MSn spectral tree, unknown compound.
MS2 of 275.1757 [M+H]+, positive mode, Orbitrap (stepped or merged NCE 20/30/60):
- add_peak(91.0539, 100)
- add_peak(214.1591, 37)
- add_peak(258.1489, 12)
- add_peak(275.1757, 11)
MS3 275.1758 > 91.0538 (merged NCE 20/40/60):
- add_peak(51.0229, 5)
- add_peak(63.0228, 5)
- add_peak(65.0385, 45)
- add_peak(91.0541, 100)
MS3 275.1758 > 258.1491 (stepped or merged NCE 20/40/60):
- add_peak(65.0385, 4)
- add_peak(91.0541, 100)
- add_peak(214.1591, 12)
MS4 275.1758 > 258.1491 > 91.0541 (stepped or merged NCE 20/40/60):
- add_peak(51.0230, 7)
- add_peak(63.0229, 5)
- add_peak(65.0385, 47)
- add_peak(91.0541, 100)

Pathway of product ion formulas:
C16H23N2O2+ -(C9H16N2O2)-> C7H7+
C16H23N2O2+ -(H3N)-> C16H20NO2+ -(C9H13NO2)-> C7H7+
{"formula": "C16H22N2O2", "smiles": "C1CC2(N)CCCC1(NC(=O)OCc1ccccc1)C2"}
